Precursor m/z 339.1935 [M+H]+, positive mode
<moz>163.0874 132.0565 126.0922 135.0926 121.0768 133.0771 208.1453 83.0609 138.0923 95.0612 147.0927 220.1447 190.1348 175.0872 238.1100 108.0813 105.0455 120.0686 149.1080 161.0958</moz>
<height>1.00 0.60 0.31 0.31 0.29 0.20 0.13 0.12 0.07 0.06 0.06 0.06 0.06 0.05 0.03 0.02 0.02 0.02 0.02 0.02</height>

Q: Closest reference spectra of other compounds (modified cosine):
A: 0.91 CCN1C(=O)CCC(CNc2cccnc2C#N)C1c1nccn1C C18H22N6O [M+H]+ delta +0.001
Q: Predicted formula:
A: C18H22N6O
Q: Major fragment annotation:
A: 208.1453 C11H18N3O+, 163.0874 C9H11N2O+, 135.0926 C8H11N2+, 133.0771 C8H9N2+, 132.0565 C7H6N3+, 126.0922 C7H12NO+, 121.0768 C7H9N2+, 83.0609 C4H7N2+
Q: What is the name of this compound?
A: 4-({[(2S,3R)-1-ethyl-2-(1-methyl-1H-imidazol-2-yl)-6-oxopiperidin-3-yl]methyl}amino)pyridine-2-carbonitrile
Q: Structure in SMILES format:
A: CCN1C(=O)CCC(CNc2ccnc(C#N)c2)C1c1nccn1C
Q: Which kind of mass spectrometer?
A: Bruker timsTOF Pro 2
Q: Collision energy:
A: 40 eV
Q: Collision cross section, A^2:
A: 184.8
